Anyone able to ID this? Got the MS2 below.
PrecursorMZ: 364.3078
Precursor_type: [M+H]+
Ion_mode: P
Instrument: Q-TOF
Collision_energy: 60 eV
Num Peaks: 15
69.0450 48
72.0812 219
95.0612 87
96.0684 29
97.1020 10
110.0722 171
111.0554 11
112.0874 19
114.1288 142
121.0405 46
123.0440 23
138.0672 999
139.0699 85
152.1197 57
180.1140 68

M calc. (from [M+H]+): 364.3078 - 1.0073 = 363.3005 Da
Within 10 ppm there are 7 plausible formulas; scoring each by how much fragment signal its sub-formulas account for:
C17H38FN5O2 -1.2 ppm, 20%
C20H37N5O +2.0 ppm, 96%
C18H42N3O2P -2.6 ppm, 20%
Record: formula C20H37N5O; mass accuracy +2.0 ppm; RDBE 5; chosen by fragment support.
My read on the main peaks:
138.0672 C6H8N3O+, loss of C14H30N2
114.1288 C7H16N+, loss of C13H22N4O
110.0722 C5H8N3+, loss of C15H30N2O
95.0612 C5H7N2+, loss of C15H31N3O
72.0812 C4H10N+, loss of C16H28N4O
The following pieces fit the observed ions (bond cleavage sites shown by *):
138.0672 *C(=O)Nc1c(C)nn(*)c1C
114.1288 *N1CCCC(CC)C1
110.0722 *Nc1c(C)nn(*)c1C
95.0612 *c1c(C)nn(*)c1C
Everything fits CCC1CCCN(C(C)(C)CNC(=O)Nc2c(C)nn(C(C)C)c2C)C1, a C20H37N5O molecule.
